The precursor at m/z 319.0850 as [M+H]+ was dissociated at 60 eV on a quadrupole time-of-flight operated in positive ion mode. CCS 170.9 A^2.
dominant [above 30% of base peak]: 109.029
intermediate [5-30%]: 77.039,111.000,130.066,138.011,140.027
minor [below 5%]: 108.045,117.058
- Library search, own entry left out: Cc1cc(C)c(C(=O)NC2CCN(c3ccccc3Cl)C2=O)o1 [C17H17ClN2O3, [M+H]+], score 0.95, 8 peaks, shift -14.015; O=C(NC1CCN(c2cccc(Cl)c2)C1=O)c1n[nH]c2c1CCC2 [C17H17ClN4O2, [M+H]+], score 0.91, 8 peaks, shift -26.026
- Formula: C16H15ClN2O3
- Sum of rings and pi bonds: 10
- Predicted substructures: amide; lactam; benzene ring; furan; aryl chloride
- Tentative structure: Cc1ccc(C(=O)NC2CCN(c3ccccc3Cl)C2=O)o1
